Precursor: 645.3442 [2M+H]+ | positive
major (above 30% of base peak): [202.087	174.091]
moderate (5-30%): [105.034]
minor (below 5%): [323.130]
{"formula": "C20H22N2O2", "smiles": "CCc1ccccc1NC(=O)C1CCCN1C(=O)c1ccccc1", "instrument": "Bruker timsTOF Pro 2", "collision_energy": "40 eV", "ccs": "250.8"}
